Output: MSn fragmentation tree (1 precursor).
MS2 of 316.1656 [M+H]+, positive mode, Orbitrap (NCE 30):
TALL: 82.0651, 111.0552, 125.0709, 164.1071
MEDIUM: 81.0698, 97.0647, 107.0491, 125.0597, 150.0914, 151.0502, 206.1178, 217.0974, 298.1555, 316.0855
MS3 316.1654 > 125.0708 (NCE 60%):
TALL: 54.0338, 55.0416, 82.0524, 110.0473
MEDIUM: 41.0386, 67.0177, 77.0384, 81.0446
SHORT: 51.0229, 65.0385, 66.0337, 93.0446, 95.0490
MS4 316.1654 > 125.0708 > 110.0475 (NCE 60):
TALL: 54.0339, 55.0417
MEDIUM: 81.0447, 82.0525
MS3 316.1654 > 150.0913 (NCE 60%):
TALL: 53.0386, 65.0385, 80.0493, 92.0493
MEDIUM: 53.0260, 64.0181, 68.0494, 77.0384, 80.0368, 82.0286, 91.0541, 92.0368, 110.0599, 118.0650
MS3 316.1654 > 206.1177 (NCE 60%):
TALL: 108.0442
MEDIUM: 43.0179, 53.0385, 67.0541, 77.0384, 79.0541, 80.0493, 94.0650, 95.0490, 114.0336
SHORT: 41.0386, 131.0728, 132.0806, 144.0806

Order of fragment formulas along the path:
C17H22N3O3+ -(C11H13NO2)-> C6H9N2O+ -(CH3)-> C5H6N2O+
C17H22N3O3+ -(C8H10N2O2)-> C9H12NO+
- Empirical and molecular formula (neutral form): C17H21N3O3
- Which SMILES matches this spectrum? COc1ncccc1NC(=O)CC1(n2cccc2)CCOCC1
- Known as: EiM08-38832
